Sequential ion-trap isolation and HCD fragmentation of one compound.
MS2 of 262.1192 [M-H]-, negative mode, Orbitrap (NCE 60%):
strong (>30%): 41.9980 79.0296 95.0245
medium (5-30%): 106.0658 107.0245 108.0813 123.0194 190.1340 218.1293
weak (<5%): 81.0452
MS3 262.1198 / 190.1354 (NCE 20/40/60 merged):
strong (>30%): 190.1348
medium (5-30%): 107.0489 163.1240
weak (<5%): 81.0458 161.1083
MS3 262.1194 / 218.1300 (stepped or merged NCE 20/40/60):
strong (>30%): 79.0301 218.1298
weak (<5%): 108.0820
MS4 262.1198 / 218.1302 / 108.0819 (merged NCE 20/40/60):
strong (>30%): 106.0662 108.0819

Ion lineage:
C13H16N3O3-, minus C2O3 gives C11H16N3-
C13H16N3O3-, minus CO2 gives C12H16N3O-, minus C5H6N2O gives C7H10N-
What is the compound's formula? C13H17N3O3
Compound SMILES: O=C(NC(C(=O)O)C1CCCCC1)c1cnccn1
